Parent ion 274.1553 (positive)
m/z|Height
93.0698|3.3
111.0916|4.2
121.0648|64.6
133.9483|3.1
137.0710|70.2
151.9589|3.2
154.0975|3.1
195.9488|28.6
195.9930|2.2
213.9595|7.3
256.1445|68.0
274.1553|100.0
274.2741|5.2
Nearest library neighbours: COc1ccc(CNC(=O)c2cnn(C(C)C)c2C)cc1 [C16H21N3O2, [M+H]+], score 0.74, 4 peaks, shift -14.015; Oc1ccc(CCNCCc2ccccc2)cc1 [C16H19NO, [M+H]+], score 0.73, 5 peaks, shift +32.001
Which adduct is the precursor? [M+H]+
Elemental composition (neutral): C15H19N3O2
Product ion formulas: 256.1445 C15H18N3O+; 154.0975 C7H12N3O+; 137.0710 C7H9N2O+; 121.0648 C8H9O+; 111.0916 C6H11N2+; 93.0698 C7H9+
Suggested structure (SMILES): CCc1nn(C)cc1C(=O)NCc1ccc(CO)cc1
MS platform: Orbitrap ID-X
Which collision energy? NCE 15%
